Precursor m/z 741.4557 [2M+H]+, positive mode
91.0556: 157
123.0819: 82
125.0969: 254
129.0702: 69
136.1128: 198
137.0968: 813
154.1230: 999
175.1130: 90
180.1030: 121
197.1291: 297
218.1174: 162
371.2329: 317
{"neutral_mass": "370.2256", "formula": "C22H30N2O3", "fragments": "371.2329 C22H31N2O3+; 154.1230 C9H16NO+; 137.0968 C9H13O+", "smiles": "O=C(NCC1(c2ccccc2)CCOCC1)N1CC2(CCCO2)C1C1CC1", "name": "1-cyclopropyl-N-[(4-phenyloxan-4-yl)methyl]-5-oxa-2-azaspiro[3.4]octane-2-carboxamide", "instrument": "Bruker timsTOF Pro 2", "collision_energy": "60 eV", "ccs": "275.1"}
